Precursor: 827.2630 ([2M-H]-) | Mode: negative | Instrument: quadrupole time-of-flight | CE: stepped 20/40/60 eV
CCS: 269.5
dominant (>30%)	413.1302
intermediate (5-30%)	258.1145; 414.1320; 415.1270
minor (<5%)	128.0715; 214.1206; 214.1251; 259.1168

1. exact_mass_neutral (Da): 414.1346
2. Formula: C22H23ClN2O4
3. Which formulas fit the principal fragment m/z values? 214.1251 C14H16NO-; 128.0715 C6H10NO2-
4. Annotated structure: O=C(NC(CC(=O)N1CCCC(C(=O)O)C1)c1ccccc1)c1ccccc1Cl
5. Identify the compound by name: 1-{3-[(2-chlorophenyl)formamido]-3-phenylpropanoyl}piperidine-3-carboxylic acid
